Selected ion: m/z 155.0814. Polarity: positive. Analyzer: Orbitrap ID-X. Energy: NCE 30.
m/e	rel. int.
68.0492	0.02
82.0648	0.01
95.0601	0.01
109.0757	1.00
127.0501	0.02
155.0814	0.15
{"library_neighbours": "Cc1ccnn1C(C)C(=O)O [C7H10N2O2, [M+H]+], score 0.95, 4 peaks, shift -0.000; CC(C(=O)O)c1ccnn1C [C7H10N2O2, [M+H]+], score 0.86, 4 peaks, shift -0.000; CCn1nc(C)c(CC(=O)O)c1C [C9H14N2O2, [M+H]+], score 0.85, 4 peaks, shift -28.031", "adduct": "[M+H]+", "formula": "C7H10N2O2", "precursor_ion": "C7H11N2O2+", "fragments": "109.0757 C6H9N2+", "rdbe": "4", "smiles": "CC(C(=O)O)c1cnn(C)c1", "name": "2-(1-methyl-1H-pyrazol-4-yl)propanoic acid"}
